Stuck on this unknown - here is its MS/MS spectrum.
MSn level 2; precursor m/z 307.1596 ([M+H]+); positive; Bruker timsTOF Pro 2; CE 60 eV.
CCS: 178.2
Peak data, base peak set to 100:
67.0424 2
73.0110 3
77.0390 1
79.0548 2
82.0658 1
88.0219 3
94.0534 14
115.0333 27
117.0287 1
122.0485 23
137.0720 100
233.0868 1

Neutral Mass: 306.1514
Formula: C15H22N4OS
Groups: amide, pyrazole, thiazole
Name: 1-tert-butyl-N-(4-methyl-1,3-thiazol-2-yl)-5-(propan-2-yl)-1H-pyrazole-3-carboxamide
Smiles: Cc1csc(NC(=O)c2cc(C(C)C)n(C(C)(C)C)n2)n1
